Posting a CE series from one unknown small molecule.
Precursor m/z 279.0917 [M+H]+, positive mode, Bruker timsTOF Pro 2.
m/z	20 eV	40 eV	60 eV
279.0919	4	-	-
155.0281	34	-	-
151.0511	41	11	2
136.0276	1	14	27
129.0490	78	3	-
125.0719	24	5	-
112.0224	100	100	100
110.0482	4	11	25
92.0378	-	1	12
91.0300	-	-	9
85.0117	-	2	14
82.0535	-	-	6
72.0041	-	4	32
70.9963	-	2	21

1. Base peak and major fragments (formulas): 155.0281 C6H7N2OS+; 151.0511 C7H7N2O2+; 136.0276 C6H4N2O2+; 129.0490 C5H9N2S+; 125.0719 C6H9N2O+; 112.0224 C5H6NS+; 110.0482 C5H6N2O+; 92.0378 C5H4N2+
2. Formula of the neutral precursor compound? C12H14N4O2S
3. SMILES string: COc1ncccc1NC(=O)NCc1nc(C)cs1
